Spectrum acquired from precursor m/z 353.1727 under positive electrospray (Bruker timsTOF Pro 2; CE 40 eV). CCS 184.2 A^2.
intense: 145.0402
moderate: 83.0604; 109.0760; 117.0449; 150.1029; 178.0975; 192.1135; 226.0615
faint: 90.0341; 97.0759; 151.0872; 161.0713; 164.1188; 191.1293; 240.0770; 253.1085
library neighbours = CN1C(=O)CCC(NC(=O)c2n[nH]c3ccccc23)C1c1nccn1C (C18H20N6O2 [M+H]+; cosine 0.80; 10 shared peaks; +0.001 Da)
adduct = [M+H]+
neutral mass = 352.1648
candidate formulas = C18H20N6O2 (+1.8 ppm), C13H21ClN10 (+4.3 ppm), C13H26FN4O4P (-6.1 ppm), C13H18F2N10 (-8.4 ppm); 58 CHNOPSFCl formulas within 10 ppm
formula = C18H20N6O2
smiles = CN1C(=O)CCC(NC(=O)c2cccc3cn[nH]c23)C1c1nccn1C
